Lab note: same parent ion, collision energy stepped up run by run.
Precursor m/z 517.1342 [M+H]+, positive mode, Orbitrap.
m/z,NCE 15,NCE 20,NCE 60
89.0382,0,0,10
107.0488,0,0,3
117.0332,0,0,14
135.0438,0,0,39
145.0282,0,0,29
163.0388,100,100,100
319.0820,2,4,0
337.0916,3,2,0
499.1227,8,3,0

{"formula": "C25H24O12", "np_class": "Shikimates and Phenylpropanoids; Phenylpropanoids (C6-C3)", "smiles": "O=C(C=Cc1ccc(O)c(O)c1)OC1C(O)CC(OC(=O)C=Cc2ccc(O)c(O)c2)(C(=O)O)CC1O", "name": "1,4-Dicaffeoylquinic acid", "reported_from": "Echinacea angustifolia, Echinacea purpurea, Echinacea pallida and 7 more"}
